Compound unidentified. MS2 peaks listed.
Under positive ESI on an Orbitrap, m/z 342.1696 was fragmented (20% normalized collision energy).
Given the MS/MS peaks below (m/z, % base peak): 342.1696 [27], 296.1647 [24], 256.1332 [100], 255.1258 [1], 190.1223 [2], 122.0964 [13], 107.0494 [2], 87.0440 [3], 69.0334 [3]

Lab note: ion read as [M+H]+, so M = 342.1696 - 1.0073 = 341.1623 Da.
Filtering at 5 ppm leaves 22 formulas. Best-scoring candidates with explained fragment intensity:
C10H21F2N7O4 0.0 ppm, 98%
C20H23NO4 -1.1 ppm, 100%
C11H25FN5O4P -1.5 ppm, 98%
C13H23N7O2S -3.1 ppm, 100%
Candidate C20H23NO4 preferred (-1.1 ppm, RDBE 10); candidates such as C13H23N7O2S achieve the same coverage only with more heteroatom kinds.
Fragment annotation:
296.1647 C19H22NO2+, loss of formic acid (or H2O + CO) (CH2O2)
256.1332 C16H18NO2+, loss of C4H6O2
122.0964 C8H12N+, loss of C12H12O4
87.0440 C4H7O2+, loss of C16H17NO2
Compound: Efaproxiral. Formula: C20H23NO4. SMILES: CC(C)(Oc1ccc(CC(=O)Nc2cc(C)cc(C)c2)cc1)C(=O)O.
